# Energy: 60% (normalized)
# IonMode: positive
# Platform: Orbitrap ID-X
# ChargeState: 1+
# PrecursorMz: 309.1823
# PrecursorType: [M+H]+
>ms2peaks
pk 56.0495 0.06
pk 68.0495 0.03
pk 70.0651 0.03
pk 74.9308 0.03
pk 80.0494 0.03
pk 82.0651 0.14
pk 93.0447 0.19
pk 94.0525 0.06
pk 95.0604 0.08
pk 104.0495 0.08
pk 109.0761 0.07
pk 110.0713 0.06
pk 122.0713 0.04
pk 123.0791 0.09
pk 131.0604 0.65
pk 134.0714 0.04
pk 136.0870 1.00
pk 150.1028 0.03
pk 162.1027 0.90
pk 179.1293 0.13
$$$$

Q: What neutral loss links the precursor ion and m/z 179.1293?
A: C8H6N2
Q: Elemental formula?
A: C17H20N6
Q: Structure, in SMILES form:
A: Cc1nccc(N2CCN(Cc3nc4ccccc4[nH]3)CC2)n1
